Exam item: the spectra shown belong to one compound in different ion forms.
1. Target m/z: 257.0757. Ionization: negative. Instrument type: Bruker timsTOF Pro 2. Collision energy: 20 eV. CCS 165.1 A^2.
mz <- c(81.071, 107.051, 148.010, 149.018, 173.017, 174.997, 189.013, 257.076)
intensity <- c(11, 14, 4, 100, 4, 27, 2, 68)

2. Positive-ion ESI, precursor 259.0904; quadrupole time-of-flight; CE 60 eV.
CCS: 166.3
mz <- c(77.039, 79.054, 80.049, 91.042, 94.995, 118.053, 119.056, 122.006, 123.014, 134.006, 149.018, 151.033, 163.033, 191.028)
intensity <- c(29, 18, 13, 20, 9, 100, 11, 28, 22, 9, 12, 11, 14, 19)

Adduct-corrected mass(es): 258.0830 from 257.0757 as [M-H]-, 258.0831 from 259.0904 as [M+H]+.
FORMULA	C14H14N2OS
FRAGMENTS	from the [M+H]+ precursor, 191.028 C9H7N2OS+; 163.033 C8H7N2S+; 80.049 C5H6N+; 79.054 C6H7+; 77.039 C6H5+
SMILES	C#CCCCCC(=O)Nc1ccc2sncc2c1
